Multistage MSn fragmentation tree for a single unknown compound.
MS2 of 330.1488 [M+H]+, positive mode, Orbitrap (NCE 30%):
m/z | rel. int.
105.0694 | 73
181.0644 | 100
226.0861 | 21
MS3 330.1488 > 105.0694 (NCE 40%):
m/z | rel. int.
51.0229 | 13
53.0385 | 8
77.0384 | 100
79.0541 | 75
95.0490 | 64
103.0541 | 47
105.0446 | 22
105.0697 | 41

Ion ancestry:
C22H20NO2+ -(C14H11NO2)-> C8H9+
Formula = C22H19NO2
Smiles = c1ccc(C(C)NC(=O)C2c3ccccc3Oc3ccccc32)cc1
Name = N-(1-phenylethyl)-9H-xanthene-9-carboxamide
